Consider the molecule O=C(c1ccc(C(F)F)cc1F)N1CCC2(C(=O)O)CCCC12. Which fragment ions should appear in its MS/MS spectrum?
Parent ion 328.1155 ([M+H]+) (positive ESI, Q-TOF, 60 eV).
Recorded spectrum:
77.0384 6
91.0538 3
95.0278 15
115.0550 12
123.0237 17
123.0312 2
125.0175 19
127.0542 4
128.0618 9
128.0671 3
129.0699 19
130.0778 13
145.0264 100
173.0213 78
